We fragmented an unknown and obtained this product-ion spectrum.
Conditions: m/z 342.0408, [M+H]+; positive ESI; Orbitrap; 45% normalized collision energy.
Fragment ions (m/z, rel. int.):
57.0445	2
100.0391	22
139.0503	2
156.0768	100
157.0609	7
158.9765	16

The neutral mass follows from [M+H]+ as 342.0408 - 1.0073 = 341.0335 Da.
Neutral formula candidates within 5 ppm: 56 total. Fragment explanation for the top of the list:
C14H13Cl2N3O3 +0.4 ppm, 100%
C13H13ClN3O4P +0.9 ppm, 100%
C9H10ClF2N5O5 -1.0 ppm, 100%
Tied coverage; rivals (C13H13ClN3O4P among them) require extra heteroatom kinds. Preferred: C14H13Cl2N3O3, +0.4 ppm, RDBE 9.
Peak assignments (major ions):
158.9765 C7H5Cl2+, loss of C7H9N3O3
156.0768 C6H10N3O2+, loss of C8H4Cl2O
Likely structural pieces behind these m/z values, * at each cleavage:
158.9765 *Cc1c(Cl)cccc1Cl
156.0768 *Nc1nc(OC)cc(OC)n1
Match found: C14H13Cl2N3O3 / COc1cc(OC)nc(NC(=O)Cc2c(Cl)cccc2Cl)n1
